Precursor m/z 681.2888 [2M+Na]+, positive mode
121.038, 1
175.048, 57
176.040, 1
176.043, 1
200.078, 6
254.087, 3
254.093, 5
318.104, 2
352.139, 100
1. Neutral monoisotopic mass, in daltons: 329.1488
2. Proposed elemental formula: C16H19N5O3
3. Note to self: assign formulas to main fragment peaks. 352.139 C16H19N5NaO3+; 175.048 C7H8N2NaO2+
4. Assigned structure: CCc1nn(CCC(=O)Nc2cc(C)on2)c(=O)c(C#N)c1CC
5. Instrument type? Bruker timsTOF Pro 2
6. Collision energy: 60 eV
7. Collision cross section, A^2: 246.1
